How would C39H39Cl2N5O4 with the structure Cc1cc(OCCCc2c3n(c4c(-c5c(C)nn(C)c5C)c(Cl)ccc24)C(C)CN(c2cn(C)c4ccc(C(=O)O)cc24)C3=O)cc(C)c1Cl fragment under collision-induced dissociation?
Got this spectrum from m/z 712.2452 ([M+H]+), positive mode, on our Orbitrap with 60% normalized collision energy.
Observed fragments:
30-100%: [118.0649, 144.0806, 158.0966, 185.1077, 199.0867, 202.0866, 213.1027, 229.0979, 235.1111, 270.0802, 286.0753, 300.1273]
